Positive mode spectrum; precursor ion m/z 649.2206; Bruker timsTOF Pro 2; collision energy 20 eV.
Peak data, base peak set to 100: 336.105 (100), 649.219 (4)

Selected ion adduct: [2M+Na]+. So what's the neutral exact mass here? 313.1150. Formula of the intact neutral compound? C13H14F3N5O.
